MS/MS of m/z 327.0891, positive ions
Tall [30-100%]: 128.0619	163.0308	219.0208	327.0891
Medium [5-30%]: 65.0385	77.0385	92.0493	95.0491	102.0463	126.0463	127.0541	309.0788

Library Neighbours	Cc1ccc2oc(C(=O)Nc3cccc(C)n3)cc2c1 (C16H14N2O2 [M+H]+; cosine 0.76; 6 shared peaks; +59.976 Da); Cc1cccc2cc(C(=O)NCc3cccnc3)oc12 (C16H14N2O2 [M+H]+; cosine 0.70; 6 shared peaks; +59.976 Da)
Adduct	[M+H]+
Formula	C18H15ClN2O2
Fragments	309.0788 C18H14ClN2O+; 219.0208 C12H8ClO2+; 163.0308 C10H8Cl+; 128.0619 C10H8+; 127.0541 C10H7+; 126.0463 C10H6+; 92.0493 C6H6N+; 77.0385 C6H5+
Groups	amide; benzene ring; pyridine; furan; aryl chloride
Smiles	Cc1ccc(-c2ccc(C(=O)NCc3cccnc3)o2)cc1Cl
Instrument	Orbitrap ID-X, MSn scans merged into one pseudo-MS2
Collision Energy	stepped or merged NCE 20/40/45/60
